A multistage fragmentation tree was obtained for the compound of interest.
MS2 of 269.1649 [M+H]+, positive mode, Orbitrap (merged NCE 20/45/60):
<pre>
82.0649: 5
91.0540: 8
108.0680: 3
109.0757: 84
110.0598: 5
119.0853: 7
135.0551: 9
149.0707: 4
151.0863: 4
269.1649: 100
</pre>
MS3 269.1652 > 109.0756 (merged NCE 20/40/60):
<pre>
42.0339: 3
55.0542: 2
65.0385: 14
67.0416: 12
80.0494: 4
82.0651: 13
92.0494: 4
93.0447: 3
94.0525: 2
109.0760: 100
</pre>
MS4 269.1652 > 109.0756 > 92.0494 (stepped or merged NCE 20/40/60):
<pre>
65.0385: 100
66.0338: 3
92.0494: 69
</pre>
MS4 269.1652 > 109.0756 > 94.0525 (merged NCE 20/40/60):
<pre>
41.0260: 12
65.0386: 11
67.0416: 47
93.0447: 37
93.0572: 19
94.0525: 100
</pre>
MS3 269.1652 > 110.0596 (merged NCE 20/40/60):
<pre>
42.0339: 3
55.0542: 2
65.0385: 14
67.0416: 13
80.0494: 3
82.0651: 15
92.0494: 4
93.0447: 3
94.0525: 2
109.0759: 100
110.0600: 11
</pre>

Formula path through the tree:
C17H21N2O+ -(C11H12O)-> C6H9N2+ -(H3N)-> C6H6N+
C17H21N2O+ -(C11H12O)-> C6H9N2+ -(CH3)-> C5H6N2+
Formula: C17H20N2O
Any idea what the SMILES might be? Cc1ccncc1NC(=O)CC(C)(C)c1ccccc1
